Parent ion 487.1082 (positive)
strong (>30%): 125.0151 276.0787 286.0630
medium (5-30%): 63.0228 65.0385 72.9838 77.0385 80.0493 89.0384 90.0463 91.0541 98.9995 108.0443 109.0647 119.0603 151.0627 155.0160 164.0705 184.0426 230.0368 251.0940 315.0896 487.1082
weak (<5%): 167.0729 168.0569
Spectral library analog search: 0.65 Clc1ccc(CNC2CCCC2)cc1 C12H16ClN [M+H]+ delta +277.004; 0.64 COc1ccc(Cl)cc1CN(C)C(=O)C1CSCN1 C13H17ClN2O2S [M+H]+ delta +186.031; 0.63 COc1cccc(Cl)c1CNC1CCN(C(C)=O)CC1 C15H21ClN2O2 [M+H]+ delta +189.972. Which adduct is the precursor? [M+H]+. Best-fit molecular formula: C24H23ClN2O5S. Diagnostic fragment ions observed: 125.0151 = chlorobenzyl, 91.0541 = benzyl/tropylium. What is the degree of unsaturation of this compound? 14. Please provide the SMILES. Cc1ccc(S(=O)(=O)N(CC(=O)Nc2ccc3c(c2)OCCO3)Cc2ccc(Cl)cc2)cc1. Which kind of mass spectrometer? Orbitrap ID-X, MSn scans merged into one pseudo-MS2. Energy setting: merged NCE 20/30/40/60.
